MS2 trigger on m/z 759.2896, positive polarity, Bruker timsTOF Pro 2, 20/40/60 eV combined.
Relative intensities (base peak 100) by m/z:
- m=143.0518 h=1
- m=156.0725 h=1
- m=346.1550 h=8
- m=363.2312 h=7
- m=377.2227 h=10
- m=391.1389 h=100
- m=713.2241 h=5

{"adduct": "[2M+Na]+", "formula": "C19H20N4O4", "smiles": "O=C(NC(CC(=O)O)c1cccc(OC)c1)c1cnc2cc(C)nn2c1C", "name": "3-({2,7-dimethylpyrazolo[1,5-a]pyrimidin-6-yl}formamido)-3-(3-methoxyphenyl)propanoic acid"}
